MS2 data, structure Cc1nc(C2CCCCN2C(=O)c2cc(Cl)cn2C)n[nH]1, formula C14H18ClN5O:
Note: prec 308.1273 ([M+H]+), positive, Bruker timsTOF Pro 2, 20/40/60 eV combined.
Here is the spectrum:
193.109	100
142.006	89
150.103	13
114.011	12
308.128	10
87.000	8
78.034	5
122.072	4
148.088	3
225.081	3
176.082	3
136.088	2
